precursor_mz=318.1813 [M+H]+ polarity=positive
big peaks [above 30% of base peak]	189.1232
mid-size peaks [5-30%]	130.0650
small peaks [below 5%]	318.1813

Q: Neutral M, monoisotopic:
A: 317.1739
Q: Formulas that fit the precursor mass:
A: C8H25FN7O3P (-0.1 ppm), C17H23N3O3 (+0.3 ppm), C9H25ClFN7O2 (-0.6 ppm), C12H26F3N3OS (-2.7 ppm); 13 CHNOPSFCl formulas within 5 ppm
Q: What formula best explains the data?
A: C17H23N3O3
Q: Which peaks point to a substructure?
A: 130.0650 = indolylmethyl (quinolinium)
Q: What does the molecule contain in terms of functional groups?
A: amide, alcohol, methoxy, tertiary amine, benzene ring, indole, pyrrolidine
Q: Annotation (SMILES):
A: COCC(=O)NC1CC(CO)N(Cc2c[nH]c3ccccc23)C1
Q: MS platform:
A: Orbitrap ID-X
Q: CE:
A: NCE 15%
